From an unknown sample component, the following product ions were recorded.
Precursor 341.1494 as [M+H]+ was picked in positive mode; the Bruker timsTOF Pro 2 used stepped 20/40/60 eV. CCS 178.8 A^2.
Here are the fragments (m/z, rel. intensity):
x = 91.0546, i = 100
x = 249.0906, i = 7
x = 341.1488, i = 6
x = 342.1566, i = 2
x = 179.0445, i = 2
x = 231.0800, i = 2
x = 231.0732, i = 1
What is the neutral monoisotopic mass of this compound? 340.1423. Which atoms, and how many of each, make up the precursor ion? C19H21N2O4+. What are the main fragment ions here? 91.0546 C7H7+. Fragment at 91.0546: C7H7+. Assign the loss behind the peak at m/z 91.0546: C12H14N2O4. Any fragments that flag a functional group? 91.0546 = benzyl/tropylium. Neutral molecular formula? C19H20N2O4. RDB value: 11. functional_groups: carboxylic acid; amide; benzene ring; pyridine. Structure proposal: O=C(O)c1cccc(C(=O)N(Cc2ccccc2)CC2CCCO2)n1.
